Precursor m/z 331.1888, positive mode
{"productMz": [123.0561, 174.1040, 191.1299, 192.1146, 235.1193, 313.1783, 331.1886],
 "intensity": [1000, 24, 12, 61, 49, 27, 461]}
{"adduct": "[M+H]+", "neutral_mass": "330.1804", "candidate_formulas": "C16H22N6O2 (+3.3 ppm), C11H23ClN10 (+5.9 ppm), C11H22F4N6O (+7.3 ppm), C13H28F2N2O3S (+8.0 ppm), C10H27ClN6O4 (+10.0 ppm); 35 CHNOPSFCl formulas within 10 ppm", "formula": "C16H22N6O2", "precursor_ion": "C16H23N6O2+", "fragments": "235.1193 C11H15N4O2+; 192.1146 C10H14N3O+; 123.0561 C6H7N2O+", "smiles": "Cc1nn(C)cc1C(=O)NCC1CCC(c2nc(C3CC3)n[nH]2)O1", "name": "N-{[(2R,5S)-5-(3-cyclopropyl-1H-1,2,4-triazol-5-yl)oxolan-2-yl]methyl}-1,3-dimethyl-1H-pyrazole-4-carboxamide", "instrument": "Bruker timsTOF Pro 2", "collision_energy": "20/40/60 eV combined", "ccs": "180.6"}
